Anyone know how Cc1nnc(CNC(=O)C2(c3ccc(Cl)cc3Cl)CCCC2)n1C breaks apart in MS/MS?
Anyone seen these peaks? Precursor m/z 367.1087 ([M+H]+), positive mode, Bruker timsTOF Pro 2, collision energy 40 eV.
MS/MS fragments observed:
158.9769(100%) C7H5Cl2+;213.0236(35%) C11H11Cl2+;127.0983(23%) C5H11N4+;110.0717(22%) C5H8N3+;98.0714(17%) C4H8N3+;367.1088(14%) C17H21Cl2N4O+
